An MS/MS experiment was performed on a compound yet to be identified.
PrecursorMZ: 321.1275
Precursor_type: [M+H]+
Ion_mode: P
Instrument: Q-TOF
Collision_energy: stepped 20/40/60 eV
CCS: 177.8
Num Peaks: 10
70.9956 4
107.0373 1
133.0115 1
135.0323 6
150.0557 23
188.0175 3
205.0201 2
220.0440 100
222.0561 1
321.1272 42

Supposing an [M+H]+ ion, M works out to 321.1275 - 1.0073 = 320.1202 Da.
How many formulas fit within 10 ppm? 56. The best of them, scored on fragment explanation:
C16H20N2O3S +2.4 ppm, 99%
C11H21ClN6OS +5.0 ppm, 96%
C10H21N6O2PS +5.6 ppm, 98%
Coverage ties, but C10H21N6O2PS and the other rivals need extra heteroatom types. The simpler C16H20N2O3S is right (+2.4 ppm; RDBE 8).
Peak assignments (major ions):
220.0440 C11H10NO2S+, loss of C5H11NO
188.0175 C10H6NOS+, loss of C6H15NO2
Structure: C1CN(Cc2csc(-c3ccc(O)c(OC)c3)n2)C(C)CO1 (C16H20N2O3S).
